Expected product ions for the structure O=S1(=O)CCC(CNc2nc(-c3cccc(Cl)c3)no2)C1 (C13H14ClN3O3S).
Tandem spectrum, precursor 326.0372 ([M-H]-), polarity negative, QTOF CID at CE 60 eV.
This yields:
pico 63.9631 intens. 100 (O2S-)
pico 65.0138 intens. 5
pico 78.9874 intens. 16 (CH3O2S-)
pico 109.0788 intens. 5
pico 115.0298 intens. 76 (C7H3N2-)
pico 194.0110 intens. 5 (C8H5ClN3O-)
pico 206.0103 intens. 17
pico 206.0161 intens. 16
CCS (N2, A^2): 177.8
